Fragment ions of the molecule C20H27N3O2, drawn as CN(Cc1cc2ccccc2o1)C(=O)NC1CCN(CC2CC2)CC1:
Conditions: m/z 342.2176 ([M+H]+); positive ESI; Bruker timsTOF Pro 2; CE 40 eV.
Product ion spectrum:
84.082: I = 12 <C5H10N+>; 110.097: I = 3 <C7H12N+>; 127.087: I = 18 <C6H11N2O+>; 131.050: I = 100 <C9H7O+>; 136.113: I = 2 <C9H14N+>; 138.129: I = 25 <C9H16N+>; 139.088: I = 17 <C7H11N2O+>; 181.134: I = 53 <C10H17N2O+>
Collision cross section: 184.6
